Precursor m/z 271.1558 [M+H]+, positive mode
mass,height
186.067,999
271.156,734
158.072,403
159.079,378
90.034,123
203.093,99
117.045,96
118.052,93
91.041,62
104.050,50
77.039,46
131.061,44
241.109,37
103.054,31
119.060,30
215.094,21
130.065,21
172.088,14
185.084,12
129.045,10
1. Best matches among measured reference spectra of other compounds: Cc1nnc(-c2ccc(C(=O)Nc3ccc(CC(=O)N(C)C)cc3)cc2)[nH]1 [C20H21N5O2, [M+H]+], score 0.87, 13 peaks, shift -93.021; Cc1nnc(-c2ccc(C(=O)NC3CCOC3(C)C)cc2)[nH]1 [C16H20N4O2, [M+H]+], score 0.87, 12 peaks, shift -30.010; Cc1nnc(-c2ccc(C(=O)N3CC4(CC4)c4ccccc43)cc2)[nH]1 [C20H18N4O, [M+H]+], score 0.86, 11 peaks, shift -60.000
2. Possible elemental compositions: C7H20ClFN8 (+0.6 ppm), C15H18N4O (+1.7 ppm), C11H23FO6 (+2.4 ppm), C13H23N2O2P (-4.4 ppm); 16 CHNOPSFCl formulas within 10 ppm
3. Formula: C15H18N4O
4. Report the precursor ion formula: C15H19N4O+
5. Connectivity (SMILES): Cc1nnc(-c2ccc(C(=O)NC3CC3(C)C)cc2)[nH]1
6. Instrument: Bruker timsTOF Pro 2
7. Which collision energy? stepped 20/40/60 eV
8. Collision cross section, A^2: 168.0
